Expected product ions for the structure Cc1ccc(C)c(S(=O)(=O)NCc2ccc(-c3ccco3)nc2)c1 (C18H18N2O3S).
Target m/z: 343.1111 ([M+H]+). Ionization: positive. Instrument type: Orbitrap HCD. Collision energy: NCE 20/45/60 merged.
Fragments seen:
above 30% of base peak:
343.110 / 173.071
5-30%:
145.052 / 145.076 / 158.060 / 118.065 / 177.042
below 5%:
174.079 / 117.057
